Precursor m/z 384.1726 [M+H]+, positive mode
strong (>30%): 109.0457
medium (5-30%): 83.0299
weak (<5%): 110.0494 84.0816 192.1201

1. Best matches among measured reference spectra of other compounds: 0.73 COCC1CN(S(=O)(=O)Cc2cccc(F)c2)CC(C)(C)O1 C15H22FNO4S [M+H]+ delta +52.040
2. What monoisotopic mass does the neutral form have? 383.1645
3. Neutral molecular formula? C21H22FN3O3
4. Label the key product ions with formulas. 109.0457 C7H6F+
5. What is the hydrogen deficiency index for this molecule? 12
6. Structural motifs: amide; lactam; tertiary amine; benzene ring; piperidine; aryl fluoride
7. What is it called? 1-[(4-fluorophenyl)methyl]-N-(3-oxo-3,4-dihydro-2H-1,4-benzoxazin-8-yl)piperidine-2-carboxamide
8. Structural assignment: O=C1COc2c(cccc2NC(=O)C2CCCCN2Cc2ccc(F)cc2)N1
9. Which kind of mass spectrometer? Bruker timsTOF Pro 2
10. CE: 60 eV
11. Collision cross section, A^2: 197.3
